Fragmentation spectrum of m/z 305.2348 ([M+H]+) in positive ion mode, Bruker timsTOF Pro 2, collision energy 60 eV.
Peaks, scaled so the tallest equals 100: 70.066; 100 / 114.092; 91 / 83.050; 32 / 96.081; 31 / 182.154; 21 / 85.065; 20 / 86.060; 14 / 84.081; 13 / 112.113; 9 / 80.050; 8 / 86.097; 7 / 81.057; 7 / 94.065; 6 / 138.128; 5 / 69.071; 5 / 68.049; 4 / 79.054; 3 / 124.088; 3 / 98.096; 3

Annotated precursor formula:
C17H29N4O+
MS2 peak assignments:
182.154 C11H20NO+, 114.092 C6H12NO+, 96.081 C6H10N+, 83.050 C5H7O+, 70.066 C4H8N+
Peak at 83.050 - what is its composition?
C5H7O+
Anyone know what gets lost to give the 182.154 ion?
C6H9N3
What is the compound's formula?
C17H28N4O
Number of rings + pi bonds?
6
Annotated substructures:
tertiary amine
Putative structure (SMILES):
C1CCC(CN(Cc2nnc(C3CC3)n2C)C2CCCC2)O1
